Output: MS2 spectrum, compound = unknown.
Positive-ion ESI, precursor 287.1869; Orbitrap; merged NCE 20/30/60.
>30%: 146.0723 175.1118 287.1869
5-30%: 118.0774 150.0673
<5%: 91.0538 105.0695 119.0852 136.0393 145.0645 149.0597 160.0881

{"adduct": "[M+H]+", "neutral_mass": "286.1794", "precursor_ion": "C16H23N4O+", "fragments": "175.1118 C12H15O+; 119.0852 C9H11+; 118.0774 C9H10+", "formula": "C16H22N4O", "rdbe": "8", "groups": "amide, benzene ring", "smiles": "c1(C(C)(C)CC)ccc(C(=O)Nc2nncn2CC)cc1"}
